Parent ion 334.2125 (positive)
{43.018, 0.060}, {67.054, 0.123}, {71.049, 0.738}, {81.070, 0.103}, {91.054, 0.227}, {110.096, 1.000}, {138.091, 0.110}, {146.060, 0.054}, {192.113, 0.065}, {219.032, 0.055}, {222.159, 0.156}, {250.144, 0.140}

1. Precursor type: [M+H]+
2. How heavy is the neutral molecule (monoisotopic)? 333.2052
3. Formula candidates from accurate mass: C18H27N3O3 (-0.1 ppm), C11H27N9OS (-2.1 ppm), C13H28ClN7O (+2.5 ppm), C11H24FN9O2 (+4.6 ppm); 8 CHNOPSFCl formulas within 5 ppm
4. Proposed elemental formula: C18H27N3O3
5. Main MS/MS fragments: 222.159 C12H20N3O+; 110.096 C7H12N+; 91.054 C7H7+; 71.049 C4H7O+; 67.054 C5H7+
6. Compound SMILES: CC(C)c1noc(C23CCCC2CN(CC2(CC(=O)O)CC2)C3)n1
7. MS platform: Orbitrap ID-X
8. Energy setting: NCE 45
